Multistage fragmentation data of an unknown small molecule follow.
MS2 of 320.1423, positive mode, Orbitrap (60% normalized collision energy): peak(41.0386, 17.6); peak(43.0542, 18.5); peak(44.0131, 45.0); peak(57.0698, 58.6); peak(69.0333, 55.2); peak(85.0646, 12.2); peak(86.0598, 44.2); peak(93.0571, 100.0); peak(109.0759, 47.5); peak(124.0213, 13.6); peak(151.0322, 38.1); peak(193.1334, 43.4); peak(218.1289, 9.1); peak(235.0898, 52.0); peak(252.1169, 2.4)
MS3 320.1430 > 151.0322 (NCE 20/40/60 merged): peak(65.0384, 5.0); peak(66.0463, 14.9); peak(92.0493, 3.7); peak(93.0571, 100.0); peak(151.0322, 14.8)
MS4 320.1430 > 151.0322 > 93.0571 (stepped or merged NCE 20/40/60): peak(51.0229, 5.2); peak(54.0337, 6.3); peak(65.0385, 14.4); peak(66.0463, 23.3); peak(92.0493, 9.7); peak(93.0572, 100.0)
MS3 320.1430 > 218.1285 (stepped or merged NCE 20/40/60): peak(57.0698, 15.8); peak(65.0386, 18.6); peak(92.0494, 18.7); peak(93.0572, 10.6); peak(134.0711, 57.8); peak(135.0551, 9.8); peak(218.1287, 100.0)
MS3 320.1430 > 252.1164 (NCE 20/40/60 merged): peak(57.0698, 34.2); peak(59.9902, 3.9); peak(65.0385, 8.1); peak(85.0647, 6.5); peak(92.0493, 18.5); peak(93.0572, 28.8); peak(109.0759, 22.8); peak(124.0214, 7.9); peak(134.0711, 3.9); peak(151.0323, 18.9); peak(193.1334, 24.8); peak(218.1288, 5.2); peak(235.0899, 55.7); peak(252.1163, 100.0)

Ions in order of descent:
C16H22N3O2S+ -(C9H15NO2)-> C7H7N2S+ -(CNS)-> C6H7N+
C16H22N3O2S+ -(C4H4O)-> C12H18N3OS+
{"adduct": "[M+H]+", "formula": "C16H21N3O2S", "smiles": "CC(C)CC(=O)Nc1ccc(NC(=S)NC(=O)C2CC2)cc1"}
